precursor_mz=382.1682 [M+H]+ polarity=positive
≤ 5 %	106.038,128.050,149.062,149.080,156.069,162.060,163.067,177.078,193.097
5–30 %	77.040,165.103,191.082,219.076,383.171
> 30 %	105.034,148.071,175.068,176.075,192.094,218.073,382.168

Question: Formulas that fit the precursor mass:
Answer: C14H28ClN5O3S (+2.1 ppm), C20H20FN5O2 (+2.2 ppm), C20H28FNOS2 (+3.4 ppm), C12H24FN7O4S (+3.9 ppm); 79 CHNOPSFCl formulas within 10 ppm
Question: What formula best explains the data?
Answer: C20H20FN5O2
Question: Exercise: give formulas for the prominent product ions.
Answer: 218.073 C11H9FN3O+; 192.094 C10H11FN3+; 191.082 C10H11N2O2+; 176.075 C10H9FN2+; 175.068 C10H8FN2+
Question: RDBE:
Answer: 13
Question: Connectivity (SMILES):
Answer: O=C(NCCNC(=O)c1ccccc1)NCc1ccc(-n2ccnc2)c(F)c1
Question: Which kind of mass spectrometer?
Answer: Bruker timsTOF Pro 2
Question: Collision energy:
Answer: stepped 20/40/60 eV
Question: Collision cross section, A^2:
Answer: 181.8
